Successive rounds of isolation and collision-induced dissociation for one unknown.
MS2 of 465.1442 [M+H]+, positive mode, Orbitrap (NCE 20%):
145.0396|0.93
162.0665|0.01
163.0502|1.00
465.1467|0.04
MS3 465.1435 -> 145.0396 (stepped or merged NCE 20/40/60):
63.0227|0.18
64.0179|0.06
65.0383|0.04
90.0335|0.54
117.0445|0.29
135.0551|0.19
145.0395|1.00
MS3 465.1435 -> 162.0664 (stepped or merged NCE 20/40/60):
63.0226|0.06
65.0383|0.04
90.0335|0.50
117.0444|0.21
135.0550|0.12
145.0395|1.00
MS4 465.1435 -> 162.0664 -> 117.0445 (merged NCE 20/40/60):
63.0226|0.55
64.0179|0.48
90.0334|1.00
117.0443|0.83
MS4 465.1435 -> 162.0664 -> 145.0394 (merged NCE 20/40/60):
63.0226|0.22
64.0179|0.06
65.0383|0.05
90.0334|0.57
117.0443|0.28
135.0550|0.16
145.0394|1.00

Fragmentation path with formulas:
C23H22ClN6O3+ -(C15H17ClN4O2)-> C8H5N2O+
C23H22ClN6O3+ -(C15H14ClN3O2)-> C8H8N3O+ -(CH3NO)-> C7H5N2+
C23H22ClN6O3+ -(C15H14ClN3O2)-> C8H8N3O+ -(H3N)-> C8H5N2O+
Formula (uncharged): C23H21ClN6O3. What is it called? THPP-1. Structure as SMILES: COCCOc1nc(-c2ccc(Cl)nc2)nc2c1CN(C(=O)c1ncn3ccccc13)CC2.
